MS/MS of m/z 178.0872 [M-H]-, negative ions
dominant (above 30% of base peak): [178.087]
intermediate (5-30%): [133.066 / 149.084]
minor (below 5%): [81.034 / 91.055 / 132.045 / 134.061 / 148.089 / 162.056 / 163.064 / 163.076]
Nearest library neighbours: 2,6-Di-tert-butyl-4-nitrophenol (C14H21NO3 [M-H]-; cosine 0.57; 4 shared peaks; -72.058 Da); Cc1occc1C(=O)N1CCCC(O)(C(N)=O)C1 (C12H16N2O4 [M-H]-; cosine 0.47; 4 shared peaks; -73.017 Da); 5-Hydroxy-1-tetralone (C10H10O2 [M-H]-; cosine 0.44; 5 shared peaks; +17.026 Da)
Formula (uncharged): C10H13NO2
Peak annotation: 163.076 C10H11O2-, 162.056 C9H8NO2-, 149.084 C9H11NO-, 133.066 C9H9O-
Key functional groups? phenol; benzene ring
Structure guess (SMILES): Cc1cc(O)c(C(C)C)cc1N=O
Instrument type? Orbitrap ID-X, MSn scans merged into one pseudo-MS2
CE: NCE 20/40/45/60 merged
